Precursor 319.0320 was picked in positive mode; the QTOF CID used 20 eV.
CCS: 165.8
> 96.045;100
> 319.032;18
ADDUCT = [M+H]+
NEUTRAL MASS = 318.0241
CANDIDATE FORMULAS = C12H12ClFN2O3S (+1.9 ppm), C10H14ClF3N2S2 (+2.6 ppm), C13H5ClF2N6 (+4.7 ppm), C11H10O11 (+7.6 ppm); 93 CHNOPSFCl formulas within 10 ppm
FORMULA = C12H12ClFN2O3S
SMILES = Cc1cnc(CNS(=O)(=O)c2cc(C)c(F)cc2Cl)o1
